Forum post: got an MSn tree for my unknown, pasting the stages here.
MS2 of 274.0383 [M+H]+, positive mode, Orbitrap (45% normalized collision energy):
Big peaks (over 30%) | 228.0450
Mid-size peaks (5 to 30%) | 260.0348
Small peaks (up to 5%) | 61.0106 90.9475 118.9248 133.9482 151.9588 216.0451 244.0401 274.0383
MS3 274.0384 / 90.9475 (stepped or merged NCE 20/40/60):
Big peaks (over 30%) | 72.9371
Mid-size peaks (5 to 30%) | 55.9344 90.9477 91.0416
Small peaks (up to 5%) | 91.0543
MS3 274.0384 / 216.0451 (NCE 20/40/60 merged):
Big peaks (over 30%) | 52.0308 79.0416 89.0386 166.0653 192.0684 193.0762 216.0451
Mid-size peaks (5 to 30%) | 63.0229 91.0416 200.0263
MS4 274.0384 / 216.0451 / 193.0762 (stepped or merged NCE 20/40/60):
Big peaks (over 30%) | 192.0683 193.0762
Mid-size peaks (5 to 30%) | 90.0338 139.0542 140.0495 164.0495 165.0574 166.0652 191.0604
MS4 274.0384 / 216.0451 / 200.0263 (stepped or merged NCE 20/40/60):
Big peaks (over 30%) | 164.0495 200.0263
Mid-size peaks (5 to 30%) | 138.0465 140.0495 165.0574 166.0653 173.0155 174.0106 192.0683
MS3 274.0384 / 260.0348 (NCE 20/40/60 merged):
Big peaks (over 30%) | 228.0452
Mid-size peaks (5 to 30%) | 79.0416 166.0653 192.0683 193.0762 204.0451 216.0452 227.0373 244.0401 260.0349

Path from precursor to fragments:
C13H9ClN3O2+, minus N gives C13H9ClN2O2+
Question: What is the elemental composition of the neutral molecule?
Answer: C13H8ClN3O2
Question: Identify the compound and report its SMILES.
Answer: O=[N+]([O-])c1ccc2nc(-c3ccc(Cl)cc3)[nH]c2c1
